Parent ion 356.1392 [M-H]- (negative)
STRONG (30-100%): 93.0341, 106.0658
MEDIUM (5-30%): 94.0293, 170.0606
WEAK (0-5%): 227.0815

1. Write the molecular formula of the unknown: C22H19N3O2
2. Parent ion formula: C22H18N3O2-
3. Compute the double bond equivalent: 15
4. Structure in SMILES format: CN(Cc1cc2ccccc2[nH]1)C(=O)c1cnccc1Oc1ccccc1
5. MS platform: Orbitrap ID-X
6. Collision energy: 60% (normalized)
